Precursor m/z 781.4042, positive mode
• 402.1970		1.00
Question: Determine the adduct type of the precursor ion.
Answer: [2M+Na]+
Question: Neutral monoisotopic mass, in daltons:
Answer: 379.2071
Question: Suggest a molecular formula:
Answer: C20H27F2N3O2
Question: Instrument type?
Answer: Bruker timsTOF Pro 2
Question: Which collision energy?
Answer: 20 eV
Question: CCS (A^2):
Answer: 266.4
